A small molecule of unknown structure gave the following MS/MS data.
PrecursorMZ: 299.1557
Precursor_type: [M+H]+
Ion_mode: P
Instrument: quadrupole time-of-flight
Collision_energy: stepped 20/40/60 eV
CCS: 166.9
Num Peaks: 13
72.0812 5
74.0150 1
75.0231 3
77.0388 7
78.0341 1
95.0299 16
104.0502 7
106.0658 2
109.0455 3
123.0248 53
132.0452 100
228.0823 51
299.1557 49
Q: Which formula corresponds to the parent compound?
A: C18H19FN2O
Q: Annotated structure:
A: O=C(Nc1ccccc1CN1CCCC1)c1ccccc1F
